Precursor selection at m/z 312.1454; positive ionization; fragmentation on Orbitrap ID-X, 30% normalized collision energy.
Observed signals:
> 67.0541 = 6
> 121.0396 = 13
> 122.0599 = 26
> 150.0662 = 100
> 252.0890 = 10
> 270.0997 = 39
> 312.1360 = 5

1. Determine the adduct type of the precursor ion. [M+H]+
2. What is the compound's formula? C16H17N5O2
3. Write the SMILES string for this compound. CC(C)n1nc(-c2ccco2)cc1NC(=O)Cc1cncnc1
